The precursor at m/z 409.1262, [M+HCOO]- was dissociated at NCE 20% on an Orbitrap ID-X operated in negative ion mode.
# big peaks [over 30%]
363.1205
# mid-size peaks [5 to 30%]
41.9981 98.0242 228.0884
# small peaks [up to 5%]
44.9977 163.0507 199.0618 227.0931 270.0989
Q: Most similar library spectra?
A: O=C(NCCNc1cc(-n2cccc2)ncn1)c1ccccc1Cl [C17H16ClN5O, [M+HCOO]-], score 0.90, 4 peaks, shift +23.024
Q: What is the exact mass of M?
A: 364.1284
Q: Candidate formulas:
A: C18H16N6O3 (-1.1 ppm), C12H17N10O2P (+1.8 ppm), C14H25Cl2F3N2O (-4.4 ppm), C20H25ClO2S (+4.4 ppm), C19H25O3PS (+4.9 ppm); 62 CHNOPSFCl formulas within 5 ppm
Q: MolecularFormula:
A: C18H16N6O3
Q: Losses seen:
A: CH2O2 (formic acid from the adduct) to 363.1205
Q: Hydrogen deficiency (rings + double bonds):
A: 14
Q: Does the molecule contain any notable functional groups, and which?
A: amide; pyridine; furan; imidazole
Q: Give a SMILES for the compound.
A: O=C(CCc1nc(-c2ccco2)no1)NCc1ccnc(-n2ccnc2)c1
